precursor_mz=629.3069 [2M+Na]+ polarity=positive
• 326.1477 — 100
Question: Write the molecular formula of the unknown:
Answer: C16H21N3O3
Question: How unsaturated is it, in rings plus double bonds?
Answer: 8
Question: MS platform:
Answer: Bruker timsTOF Pro 2
Question: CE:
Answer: 20 eV
Question: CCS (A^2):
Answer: 230.7
